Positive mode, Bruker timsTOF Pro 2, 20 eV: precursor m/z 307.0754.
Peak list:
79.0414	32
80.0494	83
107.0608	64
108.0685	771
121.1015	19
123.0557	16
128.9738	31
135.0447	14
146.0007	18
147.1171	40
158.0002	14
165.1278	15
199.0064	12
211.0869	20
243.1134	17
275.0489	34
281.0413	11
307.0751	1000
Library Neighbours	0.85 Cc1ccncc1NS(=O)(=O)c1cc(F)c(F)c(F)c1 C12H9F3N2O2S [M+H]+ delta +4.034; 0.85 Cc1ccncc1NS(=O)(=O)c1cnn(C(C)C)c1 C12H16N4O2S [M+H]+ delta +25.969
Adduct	[M+H]+
Candidate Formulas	C8H20Cl2N4O2S (-0.9 ppm), C14H14N2O4S (+2.3 ppm), C12H16FO6P (+4.2 ppm), C9H20FO6PS (-6.9 ppm); 70 CHNOPSFCl formulas within 10 ppm
Formula	C14H14N2O4S
Precursor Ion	C14H15N2O4S+
Smiles	CN(c1ccccn1)S(=O)(=O)c1cccc(C(=O)OC)c1
